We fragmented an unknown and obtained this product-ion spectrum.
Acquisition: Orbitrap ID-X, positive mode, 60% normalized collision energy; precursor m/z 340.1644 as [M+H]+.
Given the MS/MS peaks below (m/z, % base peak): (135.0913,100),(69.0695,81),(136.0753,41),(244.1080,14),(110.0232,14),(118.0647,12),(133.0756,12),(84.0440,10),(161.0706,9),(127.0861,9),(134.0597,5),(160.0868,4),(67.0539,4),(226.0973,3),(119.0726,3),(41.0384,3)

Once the [M+H]+ adduct is accounted for, M = 340.1644 - 1.0073 = 339.1571 Da.
Note: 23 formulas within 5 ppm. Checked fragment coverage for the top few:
C13H22N7O2P -0.4 ppm, 99%
C14H22ClN7O -0.9 ppm, 95%
C12H18FN9O2 +1.1 ppm, 96%
C19H21N3O3 -3.4 ppm, 100%
Top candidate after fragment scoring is C19H21N3O3 at -3.4 ppm with RDBE 11.
Interpreting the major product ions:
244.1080 C13H14N3O2+, loss of C6H8O
136.0753 C8H10NO+, loss of C11H12N2O2
135.0913 C8H11N2+, loss of C11H11NO3
110.0232 C5H4NO2+, loss of C14H18N2O
69.0695 C5H9+, loss of C14H13N3O3
Fragment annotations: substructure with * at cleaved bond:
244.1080 *N1CCc2ccc(NC(=O)c3cnoc3C)cc21
136.0753 *CCN(*)C(=O)C1CCCC1
135.0913 *Nc1ccc2c(c1)N(*)CC2
110.0232 *C(=O)c1cnoc1C
Verdict: Cc1oncc1C(=O)Nc1ccc2c(c1)N(C(=O)C1CCCC1)CC2 (formula C19H21N3O3).
